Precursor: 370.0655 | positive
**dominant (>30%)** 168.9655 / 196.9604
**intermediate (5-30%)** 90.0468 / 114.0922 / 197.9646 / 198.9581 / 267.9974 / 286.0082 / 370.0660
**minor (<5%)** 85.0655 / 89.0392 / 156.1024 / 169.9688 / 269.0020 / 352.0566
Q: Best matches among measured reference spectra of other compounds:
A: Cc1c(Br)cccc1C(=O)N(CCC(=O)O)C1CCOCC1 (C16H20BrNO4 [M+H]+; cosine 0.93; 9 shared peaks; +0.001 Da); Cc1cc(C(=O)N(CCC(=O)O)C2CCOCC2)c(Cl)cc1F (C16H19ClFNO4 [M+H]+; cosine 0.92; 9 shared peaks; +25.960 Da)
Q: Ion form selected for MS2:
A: [M+H]+
Q: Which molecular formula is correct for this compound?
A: C16H20BrNO4
Q: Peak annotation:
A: 352.0566 C16H19BrNO3+; 286.0082 C11H13BrNO3+; 267.9974 C11H11BrNO2+; 196.9604 C8H6BrO+; 168.9655 C7H6Br+; 114.0922 C6H12NO+; 90.0468 C7H6+; 89.0392 C7H5+
Q: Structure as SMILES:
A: c1c(C(=O)N(CCC(=O)O)C2CCOCC2)ccc(C)c1Br
Q: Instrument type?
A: Bruker timsTOF Pro 2
Q: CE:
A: stepped 20/40/60 eV
Q: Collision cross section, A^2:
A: 175.8
